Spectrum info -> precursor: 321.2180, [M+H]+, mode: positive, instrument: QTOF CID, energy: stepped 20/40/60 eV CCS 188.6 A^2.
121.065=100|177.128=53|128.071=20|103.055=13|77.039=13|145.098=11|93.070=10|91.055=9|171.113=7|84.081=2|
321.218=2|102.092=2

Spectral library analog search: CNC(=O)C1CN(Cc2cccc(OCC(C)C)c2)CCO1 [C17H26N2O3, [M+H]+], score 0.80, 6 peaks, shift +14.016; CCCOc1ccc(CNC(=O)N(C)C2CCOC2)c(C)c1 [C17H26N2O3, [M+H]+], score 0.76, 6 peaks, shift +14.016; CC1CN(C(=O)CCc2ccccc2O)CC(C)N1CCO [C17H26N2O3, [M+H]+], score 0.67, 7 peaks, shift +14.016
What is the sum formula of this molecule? C18H28N2O3
Looking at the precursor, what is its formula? C18H29N2O3+
Notes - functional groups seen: alcohol; urea; benzene ring; pyrrolidine
Annotated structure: C(Oc1ccc(C(C)NC(=O)N2CCC(CO)C2)cc1)C(C)C
